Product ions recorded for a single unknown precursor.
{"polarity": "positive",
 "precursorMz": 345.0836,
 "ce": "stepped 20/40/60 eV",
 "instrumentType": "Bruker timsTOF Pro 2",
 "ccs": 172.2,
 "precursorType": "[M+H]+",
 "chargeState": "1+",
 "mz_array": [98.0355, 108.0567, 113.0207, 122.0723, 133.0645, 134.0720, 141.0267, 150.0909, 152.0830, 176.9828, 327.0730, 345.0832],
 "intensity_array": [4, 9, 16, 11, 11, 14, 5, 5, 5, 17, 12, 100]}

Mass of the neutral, [M+H]+ basis: 345.0836 - 1.0073 = 344.0763 Da
Mass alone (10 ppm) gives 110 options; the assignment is C13H14F2N4O3S, error +2.5 ppm, RDBE 8.
Observed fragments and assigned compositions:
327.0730 C13H13F2N4O2S+, loss of water (H2O)
176.9828 C6H3F2O2S+, loss of C7H12N4O
113.0207 C6H3F2+, loss of C7H12N4O3S
Assign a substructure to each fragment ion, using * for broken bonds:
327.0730 *C(CCC(*)c1ncn[nH]1)CNS(=O)(=O)c1cccc(F)c1F
176.9828 *S(=O)(=O)c1cccc(F)c1F
113.0207 *c1cccc(F)c1F
Compound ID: 2,3-difluoro-N-{[(2R,5S)-5-(1H-1,2,4-triazol-5-yl)oxolan-2-yl]methyl}benzene-1-sulfonamide; molecular formula C13H14F2N4O3S; SMILES O=S(=O)(NCC1CCC(c2ncn[nH]2)O1)c1cccc(F)c1F
